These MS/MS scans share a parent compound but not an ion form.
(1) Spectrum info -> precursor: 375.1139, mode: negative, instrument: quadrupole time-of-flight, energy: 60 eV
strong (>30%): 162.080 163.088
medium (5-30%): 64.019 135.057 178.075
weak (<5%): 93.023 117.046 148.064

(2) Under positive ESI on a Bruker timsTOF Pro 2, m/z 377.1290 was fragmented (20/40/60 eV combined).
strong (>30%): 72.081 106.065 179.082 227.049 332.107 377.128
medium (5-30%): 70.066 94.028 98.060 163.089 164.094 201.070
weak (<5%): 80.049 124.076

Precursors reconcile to 376.1212 from 375.1139 as [M-H]-, 376.1217 from 377.1290 as [M+H]+.
Formula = C17H20N4O4S
Fragments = from the [M+H]+ precursor, 332.107 C16H18N3O3S+, 106.065 C7H8N+, 98.060 C5H8NO+, 72.081 C4H10N+, 70.066 C4H8N+
Smiles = c1cc(NS(=O)(=O)c2c[nH]c(C(=O)N3CCCC3)c2)ccc1CC(N)=O
Name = 2-{4-[5-(pyrrolidine-1-carbonyl)-1H-pyrrole-3-sulfonamido]phenyl}acetamide
